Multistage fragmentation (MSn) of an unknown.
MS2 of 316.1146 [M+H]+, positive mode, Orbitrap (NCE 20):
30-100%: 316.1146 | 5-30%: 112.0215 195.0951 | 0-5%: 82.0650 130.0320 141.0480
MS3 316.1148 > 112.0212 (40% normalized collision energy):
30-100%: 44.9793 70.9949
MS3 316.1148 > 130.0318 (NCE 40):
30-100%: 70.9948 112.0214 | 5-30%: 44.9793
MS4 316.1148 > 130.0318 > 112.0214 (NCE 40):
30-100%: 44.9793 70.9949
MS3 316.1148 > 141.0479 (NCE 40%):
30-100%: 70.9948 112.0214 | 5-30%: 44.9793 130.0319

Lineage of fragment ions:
C13H22N3O2S2+ -(C8H16N2O2S)-> C5H6NS+
C13H22N3O2S2+ -(C8H14N2OS)-> C5H8NOS+ -(H2O)-> C5H6NS+
C13H22N3O2S2+ -(C7H13NO2S)-> C6H9N2S+
FORMULA	C13H21N3O2S2
SMILES	Cc1nc(CN2CCC(NS(=O)(=O)C3CC3)CC2)cs1
